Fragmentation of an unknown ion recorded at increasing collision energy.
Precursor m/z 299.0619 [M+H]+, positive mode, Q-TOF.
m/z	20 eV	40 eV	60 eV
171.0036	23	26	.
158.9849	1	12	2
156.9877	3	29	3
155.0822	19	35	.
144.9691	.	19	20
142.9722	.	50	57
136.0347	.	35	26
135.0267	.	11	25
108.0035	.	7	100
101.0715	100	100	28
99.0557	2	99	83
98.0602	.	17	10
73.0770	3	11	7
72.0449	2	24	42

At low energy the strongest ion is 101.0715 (C4H9N2O+), but at high energy 108.0035 (C6H4S+) outgrows it.
Fragments	171.0036 C8H8ClS+; 156.9877 C7H6ClS+; 155.0822 C7H11N2O2+; 142.9722 C6H4ClS+; 136.0347 C8H8S+; 135.0267 C8H7S+; 108.0035 C6H4S+; 101.0715 C4H9N2O+
Formula	C13H15ClN2O2S
Smiles	N1(C(=O)CCSc2ccccc2Cl)CCNC(=O)C1
